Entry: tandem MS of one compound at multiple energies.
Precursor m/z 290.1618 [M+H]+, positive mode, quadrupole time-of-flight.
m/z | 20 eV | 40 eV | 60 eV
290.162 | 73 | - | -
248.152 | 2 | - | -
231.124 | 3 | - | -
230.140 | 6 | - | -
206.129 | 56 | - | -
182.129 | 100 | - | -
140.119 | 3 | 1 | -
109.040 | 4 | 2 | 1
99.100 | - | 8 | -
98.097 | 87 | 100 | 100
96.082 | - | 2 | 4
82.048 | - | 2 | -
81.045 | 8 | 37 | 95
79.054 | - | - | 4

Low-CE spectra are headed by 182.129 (C9H16N3O+); high-CE spectra are headed by 98.097 (C6H12N+).
Q: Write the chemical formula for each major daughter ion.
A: 206.129 C11H16N3O+; 182.129 C9H16N3O+; 98.097 C6H12N+; 81.045 C4H5N2+
Q: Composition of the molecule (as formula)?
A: C14H19N5O2
Q: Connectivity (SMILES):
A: Cc1nc(C2CCCCCN2C(=O)Cc2ccn[nH]2)no1
